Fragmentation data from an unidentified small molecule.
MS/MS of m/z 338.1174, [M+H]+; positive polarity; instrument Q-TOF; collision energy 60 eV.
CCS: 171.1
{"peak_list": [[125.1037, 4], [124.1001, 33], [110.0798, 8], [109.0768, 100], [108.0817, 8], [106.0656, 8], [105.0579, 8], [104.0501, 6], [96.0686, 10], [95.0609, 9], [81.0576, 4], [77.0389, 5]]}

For [M+H]+ the neutral molecule weighs 338.1174 - 1.0073 = 337.1101.
Formula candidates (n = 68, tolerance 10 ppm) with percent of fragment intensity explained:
C13H13F2N7O2 +0.7 ppm, 94%
C15H19N3O4S +1.5 ppm, 94%
C18H16ClN5 +2.1 ppm, 94%
C16H15N7S -2.5 ppm, 94%
C17H21Cl2N3 -3.4 ppm, 94%
C15H19N3O4S and C18H16ClN5 tie on the fragments. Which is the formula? C15H19N3O4S (+1.5 ppm, RDBE 8).
Going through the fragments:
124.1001 C7H12N2+, loss of C8H8NO4S
109.0768 C6H9N2+, loss of C9H11NO4S
108.0817 C7H10N+, loss of C8H10N2O4S
106.0656 C7H8N+, loss of C8H12N2O4S
105.0579 C7H7N+, loss of C8H13N2O4S
96.0686 C5H8N2+, loss of C10H12NO4S
95.0609 C5H7N2+, loss of C10H13NO4S
The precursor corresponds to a C15H19N3O4S species with structure CCn1nc(C)c(S(=O)(=O)Nc2cccc(C(=O)O)c2C)c1C.
